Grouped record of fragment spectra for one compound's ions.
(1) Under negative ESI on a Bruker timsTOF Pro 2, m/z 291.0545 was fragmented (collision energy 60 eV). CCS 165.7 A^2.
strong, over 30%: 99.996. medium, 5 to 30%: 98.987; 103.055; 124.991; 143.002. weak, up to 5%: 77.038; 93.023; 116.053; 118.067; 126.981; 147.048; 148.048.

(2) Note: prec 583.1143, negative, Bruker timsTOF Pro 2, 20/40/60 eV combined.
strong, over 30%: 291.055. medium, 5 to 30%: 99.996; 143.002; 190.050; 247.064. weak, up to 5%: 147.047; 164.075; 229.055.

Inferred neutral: 292.0618 from 291.0545 as [M-H]-, 292.0608 from 583.1143 as [2M-H]-
1. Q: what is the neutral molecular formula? C14H13ClN2O3
2. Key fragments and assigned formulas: from the [2M-H]- precursor, 291.055 C14H12ClN2O3-; 247.064 C13H12ClN2O-; 190.050 C10H8NO3-; 143.002 C5H4ClN2O-; 99.996 C4H3ClN-
3. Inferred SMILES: c1[nH]c(C(=O)NC(Cc2ccccc2)C(=O)O)cc1Cl
